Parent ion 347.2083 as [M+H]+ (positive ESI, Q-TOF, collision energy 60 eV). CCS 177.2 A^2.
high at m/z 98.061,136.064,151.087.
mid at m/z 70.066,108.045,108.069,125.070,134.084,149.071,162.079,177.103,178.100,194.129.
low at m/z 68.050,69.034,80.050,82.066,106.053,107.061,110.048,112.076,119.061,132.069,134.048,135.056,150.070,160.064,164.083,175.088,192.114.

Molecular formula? C18H26N4O3
Are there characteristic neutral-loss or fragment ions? 70.066 = pyrrolinium (proline/pyrrolidine immonium)
Degrees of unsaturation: 8
Write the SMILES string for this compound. CCC(=O)N1CCC(C(=O)N2CCN(c3ccc(OC)cn3)CC2)C1
